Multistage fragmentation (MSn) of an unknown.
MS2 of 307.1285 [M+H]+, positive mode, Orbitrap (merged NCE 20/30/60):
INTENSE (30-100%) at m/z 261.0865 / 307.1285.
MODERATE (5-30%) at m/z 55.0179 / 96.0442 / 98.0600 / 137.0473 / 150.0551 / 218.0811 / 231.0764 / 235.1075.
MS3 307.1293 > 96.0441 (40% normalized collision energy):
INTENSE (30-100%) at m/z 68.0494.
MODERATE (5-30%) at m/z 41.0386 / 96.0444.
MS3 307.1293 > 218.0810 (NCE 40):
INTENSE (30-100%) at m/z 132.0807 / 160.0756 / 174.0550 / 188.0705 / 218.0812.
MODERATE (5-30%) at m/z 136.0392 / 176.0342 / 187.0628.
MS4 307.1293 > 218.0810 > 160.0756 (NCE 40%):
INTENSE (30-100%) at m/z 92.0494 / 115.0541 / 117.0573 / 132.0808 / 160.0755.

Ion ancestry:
C15H19N2O5+ -(C10H13NO4)-> C5H6NO+
C15H19N2O5+ -(C3H7NO2)-> C12H12NO3+ -(C2H2O2)-> C10H10NO+
- Composition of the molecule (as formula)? C15H18N2O5
- Suggested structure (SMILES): CCOC(=O)NCC1CC(=O)N(c2ccc3c(c2)OCO3)C1
